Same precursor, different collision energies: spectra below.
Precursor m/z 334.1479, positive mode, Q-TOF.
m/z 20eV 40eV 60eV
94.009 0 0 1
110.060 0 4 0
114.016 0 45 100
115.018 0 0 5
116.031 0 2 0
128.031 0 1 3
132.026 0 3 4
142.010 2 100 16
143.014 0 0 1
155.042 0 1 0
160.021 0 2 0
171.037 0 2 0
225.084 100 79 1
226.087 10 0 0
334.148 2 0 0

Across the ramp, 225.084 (C11H11F2N2O+) is the base peak at the low end and 114.016 (C5H2F2N+) at the high end.
adduct	[M+H]+
fragments	225.084 C11H11F2N2O+, 142.010 C6H2F2NO+, 114.016 C5H2F2N+
formula	C16H17F2N5O
smiles	O=C(c1ncc(F)cc1F)N1CCCC1Cn1cc(C2CC2)nn1
